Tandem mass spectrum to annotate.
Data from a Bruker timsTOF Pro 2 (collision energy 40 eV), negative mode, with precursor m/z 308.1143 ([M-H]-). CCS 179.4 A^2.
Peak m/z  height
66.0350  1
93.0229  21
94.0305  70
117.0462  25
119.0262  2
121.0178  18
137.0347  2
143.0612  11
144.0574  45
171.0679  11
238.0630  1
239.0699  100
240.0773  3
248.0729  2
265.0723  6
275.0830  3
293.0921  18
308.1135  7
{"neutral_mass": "309.1226", "precursor_ion": "C16H14N5O2-", "fragments": "293.0921 C15H11N5O2-; 171.0679 C9H7N4-; 144.0574 C8H6N3-; 143.0612 C9H7N2-; 117.0462 C7H5N2-; 94.0305 C5H4NO-", "formula": "C16H15N5O2", "groups": "amide, phenol, benzene ring, pyridine", "name": "2-hydroxy-N-{1-[4-(1H-1,2,4-triazol-1-yl)phenyl]ethyl}pyridine-3-carboxamide", "smiles": "CC(NC(=O)c1cccnc1O)c1ccc(-n2cncn2)cc1"}
